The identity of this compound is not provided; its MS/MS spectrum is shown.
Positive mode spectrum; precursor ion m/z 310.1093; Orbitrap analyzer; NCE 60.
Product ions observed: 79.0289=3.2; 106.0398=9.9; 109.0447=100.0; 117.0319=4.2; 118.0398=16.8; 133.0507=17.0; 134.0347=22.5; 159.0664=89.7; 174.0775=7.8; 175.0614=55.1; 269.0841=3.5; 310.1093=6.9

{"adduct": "[M+H]+", "formula": "C16H12FN5O", "smiles": "Fc1ccc(Cc2nc(-c3ccc4nnc(C)n4c3)no2)cc1", "name": "5-[(4-FLUOROPHENYL)METHYL]-3-{3-METHYL-[1,2,4]TRIAZOLO[4,3-A]PYRIDIN-6-YL}-1,2,4-OXADIAZOLE"}
